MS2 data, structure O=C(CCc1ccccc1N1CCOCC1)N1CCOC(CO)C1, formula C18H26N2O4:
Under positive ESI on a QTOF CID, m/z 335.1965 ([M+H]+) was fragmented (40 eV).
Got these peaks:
ions = [(144.0816, 0.25), (146.0972, 0.25), (148.1127, 0.09), (174.0921, 0.43), (176.1078, 0.98), (190.0872, 0.19), (190.1234, 0.20), (218.1184, 1.00)]
CCS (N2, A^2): 179.3
